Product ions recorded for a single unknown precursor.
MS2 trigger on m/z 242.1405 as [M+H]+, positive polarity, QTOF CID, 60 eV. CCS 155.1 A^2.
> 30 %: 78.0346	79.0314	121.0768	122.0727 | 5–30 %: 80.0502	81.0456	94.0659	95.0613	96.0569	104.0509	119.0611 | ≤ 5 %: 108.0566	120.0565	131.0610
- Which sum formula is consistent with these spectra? C13H15N5
- Canonical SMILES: c1ccc(N2CCN(c3ncccn3)CC2)nc1
